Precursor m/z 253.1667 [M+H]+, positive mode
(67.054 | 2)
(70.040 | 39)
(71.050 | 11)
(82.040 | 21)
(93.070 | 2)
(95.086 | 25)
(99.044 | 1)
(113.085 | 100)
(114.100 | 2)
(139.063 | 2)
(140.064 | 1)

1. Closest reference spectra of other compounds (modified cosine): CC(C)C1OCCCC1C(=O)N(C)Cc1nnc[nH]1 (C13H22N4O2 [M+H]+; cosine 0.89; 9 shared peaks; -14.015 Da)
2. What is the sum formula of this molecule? C12H20N4O2
3. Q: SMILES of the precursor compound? CCC1OCCCC1C(=O)N(C)Cc1nnc[nH]1
4. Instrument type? Bruker timsTOF Pro 2
5. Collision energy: 40 eV
6. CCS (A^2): 155.1
